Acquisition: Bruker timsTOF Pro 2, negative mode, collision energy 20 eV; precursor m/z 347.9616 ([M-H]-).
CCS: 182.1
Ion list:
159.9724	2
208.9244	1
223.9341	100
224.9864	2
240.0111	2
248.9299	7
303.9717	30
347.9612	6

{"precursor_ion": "C11H8Cl2N3O4S-", "neutral_losses": "CO2 (carbon dioxide) to 303.9717", "formula": "C11H9Cl2N3O4S", "rdbe": "8", "smiles": "Cn1nc(NS(=O)(=O)c2cccc(Cl)c2Cl)cc1C(=O)O"}
